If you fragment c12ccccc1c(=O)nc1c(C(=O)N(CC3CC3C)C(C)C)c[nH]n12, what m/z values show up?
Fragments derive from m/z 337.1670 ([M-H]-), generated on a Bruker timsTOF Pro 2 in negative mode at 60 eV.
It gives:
183.044 100
184.051 63 C10H6N3O-
210.030 40 C11H4N3O2-
90.010 21
65.016 11
155.048 6
140.037 4
117.044 2
Ion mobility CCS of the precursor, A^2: 183.8
